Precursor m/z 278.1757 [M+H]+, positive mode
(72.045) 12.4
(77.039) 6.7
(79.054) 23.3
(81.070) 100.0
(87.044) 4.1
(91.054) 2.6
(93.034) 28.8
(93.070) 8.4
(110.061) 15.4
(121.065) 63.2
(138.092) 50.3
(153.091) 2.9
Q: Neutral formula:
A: C16H23NO3
Q: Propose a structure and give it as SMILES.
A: COC(=O)C1C2CCC(C2)C1NC(=O)C1CC=CCC1
Q: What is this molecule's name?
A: methyl 3-(cyclohex-3-ene-1-amido)bicyclo[2.2.1]heptane-2-carboxylate
Q: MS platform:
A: Bruker timsTOF Pro 2
Q: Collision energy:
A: 40 eV
Q: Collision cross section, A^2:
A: 166.8
